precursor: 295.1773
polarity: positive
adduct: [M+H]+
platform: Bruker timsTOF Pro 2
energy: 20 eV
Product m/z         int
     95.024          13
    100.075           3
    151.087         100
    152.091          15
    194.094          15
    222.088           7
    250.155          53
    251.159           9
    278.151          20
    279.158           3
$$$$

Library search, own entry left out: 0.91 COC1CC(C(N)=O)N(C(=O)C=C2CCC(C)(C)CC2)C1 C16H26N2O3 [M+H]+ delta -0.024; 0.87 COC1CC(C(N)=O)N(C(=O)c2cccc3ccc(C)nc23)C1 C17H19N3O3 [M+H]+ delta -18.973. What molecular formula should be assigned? C14H22N4O3. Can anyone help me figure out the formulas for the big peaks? 278.151 C14H20N3O3+; 250.155 C13H20N3O2+; 194.094 C9H12N3O2+; 151.087 C8H11N2O+; 95.024 C4H3N2O+. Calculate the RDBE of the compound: 6. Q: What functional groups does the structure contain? amide; methoxy; pyrrolidine; pyrazole. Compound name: (2S,4S)-1-(1-tert-butyl-1H-pyrazole-4-carbonyl)-4-methoxypyrrolidine-2-carboxamide. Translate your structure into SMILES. COC1CC(C(N)=O)N(C(=O)c2cnn(C(C)(C)C)c2)C1.
